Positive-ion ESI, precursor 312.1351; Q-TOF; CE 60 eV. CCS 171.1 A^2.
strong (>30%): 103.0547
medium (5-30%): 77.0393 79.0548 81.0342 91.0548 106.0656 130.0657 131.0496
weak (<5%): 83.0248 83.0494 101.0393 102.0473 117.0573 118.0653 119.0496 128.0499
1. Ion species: [M+H]+
2. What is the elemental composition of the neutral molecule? C17H17N3O3
3. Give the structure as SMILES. c1ccc(C(Cc2nc(C)no2)NC(=O)Cc2ccco2)cc1
